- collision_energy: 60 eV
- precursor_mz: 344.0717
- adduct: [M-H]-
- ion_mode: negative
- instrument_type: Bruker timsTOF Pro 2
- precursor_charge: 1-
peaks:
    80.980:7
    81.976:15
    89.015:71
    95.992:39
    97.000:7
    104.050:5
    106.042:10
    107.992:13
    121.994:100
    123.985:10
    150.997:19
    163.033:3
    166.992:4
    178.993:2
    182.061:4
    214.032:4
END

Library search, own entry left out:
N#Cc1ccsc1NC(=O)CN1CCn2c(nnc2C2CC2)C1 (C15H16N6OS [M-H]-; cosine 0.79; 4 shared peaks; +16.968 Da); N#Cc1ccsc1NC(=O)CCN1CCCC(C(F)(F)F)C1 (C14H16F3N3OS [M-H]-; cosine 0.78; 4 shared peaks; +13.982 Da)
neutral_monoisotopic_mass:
345.0783
Based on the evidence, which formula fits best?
C16H15N3O4S
Fragment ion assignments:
150.997 C6H3N2OS-; 121.994 C5H2N2S-; 95.992 C4H2NS-
Predicted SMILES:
Cc1ccc([N+](=O)[O-])c(C(=O)Nc2sccc2C(=O)NC2CC2)c1
